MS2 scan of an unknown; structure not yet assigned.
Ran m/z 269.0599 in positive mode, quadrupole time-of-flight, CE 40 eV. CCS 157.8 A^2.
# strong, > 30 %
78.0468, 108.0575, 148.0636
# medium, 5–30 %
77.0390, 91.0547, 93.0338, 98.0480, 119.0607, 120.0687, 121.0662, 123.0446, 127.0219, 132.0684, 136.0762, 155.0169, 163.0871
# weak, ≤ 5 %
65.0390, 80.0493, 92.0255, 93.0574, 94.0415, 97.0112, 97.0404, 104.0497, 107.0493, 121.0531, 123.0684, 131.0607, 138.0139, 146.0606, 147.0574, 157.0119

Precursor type [M+H]+; M(neutral) = 269.0599 - 1.0073 = 268.0526 Da.
Candidates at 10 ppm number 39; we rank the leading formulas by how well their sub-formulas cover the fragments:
C10H10FN4O2P +0.3 ppm, 97%
C11H12N2O4S +3.2 ppm, 97%
C9H9FN6OS -6.1 ppm, 91%
Rather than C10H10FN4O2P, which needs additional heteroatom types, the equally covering C11H12N2O4S is selected (+3.2 ppm, RDBE 7).
Subformula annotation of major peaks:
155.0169 C7H7O2S+, loss of C4H6N2O2
127.0219 C6H7OS+, loss of C5H6N2O3
108.0575 C7H8O+, loss of C4H5N2O3S
98.0480 C4H6N2O+, loss of C7H7O3S
93.0338 C6H5O+, loss of C5H8N2O3S
91.0547 C7H7+, loss of C4H6N2O4S
78.0468 C6H6+, loss of C5H7N2O4S
Substructures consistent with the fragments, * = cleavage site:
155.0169 *CS(=O)(=O)c1ccc(*)cc1
108.0575 *c1ccc(OC)cc1
98.0480 *Cc1noc(C)n1
93.0338 *Oc1ccc(*)cc1
So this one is 3-[(4-methoxybenzenesulfonyl)methyl]-5-methyl-1,2,4-oxadiazole, C11H12N2O4S, with SMILES COc1ccc(S(=O)(=O)Cc2noc(C)n2)cc1.
